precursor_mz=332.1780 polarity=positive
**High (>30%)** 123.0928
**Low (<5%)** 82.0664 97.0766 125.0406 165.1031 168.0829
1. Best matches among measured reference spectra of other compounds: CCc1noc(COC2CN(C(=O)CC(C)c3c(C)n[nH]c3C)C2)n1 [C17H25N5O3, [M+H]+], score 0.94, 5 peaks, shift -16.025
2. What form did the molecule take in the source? [M+H]+
3. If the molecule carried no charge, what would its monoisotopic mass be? 331.1696
4. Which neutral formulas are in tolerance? C10H24ClF2N7O (+2.5 ppm), C18H22FN3O2 (+3.4 ppm), C12H24F3N3O4 (-3.5 ppm), C11H27F2N5S2 (+9.4 ppm); 36 CHNOPSFCl formulas within 10 ppm
5. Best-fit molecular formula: C18H22FN3O2
6. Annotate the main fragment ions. 125.0406 C7H6FO+
7. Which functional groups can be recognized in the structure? amide; benzene ring; pyrazole; aryl fluoride
8. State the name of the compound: 3-(3,5-dimethyl-1H-pyrazol-4-yl)-1-(9-fluoro-2,3,4,5-tetrahydro-1,4-benzoxazepin-4-yl)butan-1-one
9. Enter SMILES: Cc1n[nH]c(C)c1C(C)CC(=O)N1CCOc2c(F)cccc2C1
10. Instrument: Bruker timsTOF Pro 2
11. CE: 40 eV
12. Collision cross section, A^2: 166.8
